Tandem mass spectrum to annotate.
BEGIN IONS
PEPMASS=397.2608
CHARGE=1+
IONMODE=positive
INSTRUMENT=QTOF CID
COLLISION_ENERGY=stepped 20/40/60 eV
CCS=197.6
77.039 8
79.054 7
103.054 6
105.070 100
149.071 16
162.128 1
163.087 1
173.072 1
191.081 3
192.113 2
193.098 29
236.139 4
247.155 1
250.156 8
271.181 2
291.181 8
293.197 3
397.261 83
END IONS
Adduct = [M+H]+
Neutral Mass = 396.2525
Fragments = 291.181 C15H23N4O2+, 250.156 C13H20N3O2+, 193.098 C10H13N2O2+, 149.071 C8H9N2O+, 105.070 C8H9+
Diagnostic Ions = 77.039 = phenyl
Formula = C23H32N4O2
Groups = amide, tertiary amine, benzene ring, pyrazole
Smiles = Cc1ccccc1CN1CCCN(C(=O)c2nn(C)c3c2CC(C)OC3C)CC1
